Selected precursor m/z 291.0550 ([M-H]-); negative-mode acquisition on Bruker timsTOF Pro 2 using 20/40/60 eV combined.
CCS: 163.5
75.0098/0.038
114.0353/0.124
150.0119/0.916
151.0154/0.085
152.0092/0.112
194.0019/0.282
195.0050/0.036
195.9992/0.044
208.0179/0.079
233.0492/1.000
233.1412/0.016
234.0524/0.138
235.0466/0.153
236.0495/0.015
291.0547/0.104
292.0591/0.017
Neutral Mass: 292.0615
Candidate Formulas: C14H13ClN2O3 (+2.8 ppm), C12H18ClO4P (-2.9 ppm), C7H7F3N8O2 (-7.3 ppm), C17H9FN2O2 (-8.7 ppm), C7H18ClFN4OS2 (+9.6 ppm); 60 CHNOPSFCl formulas within 10 ppm
Formula: C14H13ClN2O3
Fragments: 233.0492 C12H10ClN2O-, 194.0019 C9H5ClNO2-, 150.0119 C8H5ClN-
Groups: ester, amide, benzene ring, indole, aryl chloride
Smiles: O=C(COC(=O)c1cc2cc(Cl)ccc2[nH]1)NC1CC1
